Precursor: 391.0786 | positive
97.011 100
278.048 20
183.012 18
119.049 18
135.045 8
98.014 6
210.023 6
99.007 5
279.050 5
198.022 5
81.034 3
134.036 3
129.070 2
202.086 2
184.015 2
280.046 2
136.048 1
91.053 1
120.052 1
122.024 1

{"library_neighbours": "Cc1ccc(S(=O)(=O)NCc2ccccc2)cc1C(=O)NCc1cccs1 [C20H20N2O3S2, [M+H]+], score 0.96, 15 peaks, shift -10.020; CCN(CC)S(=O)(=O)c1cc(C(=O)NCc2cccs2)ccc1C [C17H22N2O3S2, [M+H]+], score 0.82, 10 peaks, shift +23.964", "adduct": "[M+H]+", "formula": "C18H18N2O4S2", "precursor_ion": "C18H19N2O4S2+", "smiles": "Cc1ccc(S(=O)(=O)NCc2ccco2)cc1C(=O)NCc1cccs1", "instrument": "Bruker timsTOF Pro 2", "collision_energy": "40 eV", "ccs": "186.8"}
